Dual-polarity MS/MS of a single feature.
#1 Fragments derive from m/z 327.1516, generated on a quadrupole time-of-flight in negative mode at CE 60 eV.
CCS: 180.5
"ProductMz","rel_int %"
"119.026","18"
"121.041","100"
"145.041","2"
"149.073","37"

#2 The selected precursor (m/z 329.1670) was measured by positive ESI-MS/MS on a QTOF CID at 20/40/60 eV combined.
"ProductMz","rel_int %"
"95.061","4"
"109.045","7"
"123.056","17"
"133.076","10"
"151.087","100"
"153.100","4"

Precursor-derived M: 328.1589 from 327.1516 as [M-H]-, 328.1597 from 329.1670 as [M+H]+.
What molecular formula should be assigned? C19H21FN2O2
Main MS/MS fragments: from the [M+H]+ precursor, 151.087 C8H11N2O+, 133.076 C8H9N2+, 123.056 C6H7N2O+, 109.045 C7H6F+, 95.061 C5H7N2+
Structure, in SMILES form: CC(CC(=O)N1CCCc2cc[nH]c(=O)c21)Cc1cccc(F)c1
